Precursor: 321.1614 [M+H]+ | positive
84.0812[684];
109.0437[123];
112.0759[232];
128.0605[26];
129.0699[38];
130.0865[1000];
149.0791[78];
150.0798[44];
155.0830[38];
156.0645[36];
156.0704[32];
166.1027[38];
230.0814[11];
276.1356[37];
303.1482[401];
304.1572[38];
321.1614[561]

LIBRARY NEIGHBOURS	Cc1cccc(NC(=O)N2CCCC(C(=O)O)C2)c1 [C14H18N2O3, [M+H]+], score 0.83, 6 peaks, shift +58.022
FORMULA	C17H21FN2O3
FRAGMENTS	303.1482 C17H20FN2O2+, 130.0865 C6H12NO2+, 84.0812 C5H10N+
GROUPS	carboxylic acid; urea; benzene ring; piperidine; aryl fluoride
SMILES	O=C(O)C1CCCN(C(=O)NC2CC(c3cccc(F)c3)C2)C1
INSTRUMENT	Bruker timsTOF Pro 2
COLLISION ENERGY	stepped 20/40/60 eV
CCS	247.3
